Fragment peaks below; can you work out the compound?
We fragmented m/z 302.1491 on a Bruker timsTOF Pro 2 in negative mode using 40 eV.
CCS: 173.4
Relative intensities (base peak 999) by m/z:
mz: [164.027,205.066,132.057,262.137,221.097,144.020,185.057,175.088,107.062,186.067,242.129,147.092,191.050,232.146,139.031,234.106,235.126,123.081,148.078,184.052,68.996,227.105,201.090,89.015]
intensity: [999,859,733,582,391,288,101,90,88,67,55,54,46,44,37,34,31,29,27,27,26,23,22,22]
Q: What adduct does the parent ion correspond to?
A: [M-H]-
Q: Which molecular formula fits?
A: C14H20F3N3O
Q: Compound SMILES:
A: CC(C)(C)CC(NC(=O)c1cc(C2CC2)[nH]n1)C(F)(F)F
